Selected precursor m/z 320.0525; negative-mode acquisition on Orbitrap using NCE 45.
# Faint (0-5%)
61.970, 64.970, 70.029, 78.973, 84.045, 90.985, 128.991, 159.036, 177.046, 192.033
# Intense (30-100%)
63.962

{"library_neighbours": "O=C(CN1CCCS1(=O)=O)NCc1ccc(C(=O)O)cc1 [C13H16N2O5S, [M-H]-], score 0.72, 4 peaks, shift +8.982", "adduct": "[M-H]-", "formula": "C13H17ClFNO3S", "fragments": "64.970 HO2S-; 63.962 O2S-", "smiles": "O=S(=O)(Cc1ccc(F)c(Cl)c1)NC1CCCOCC1"}
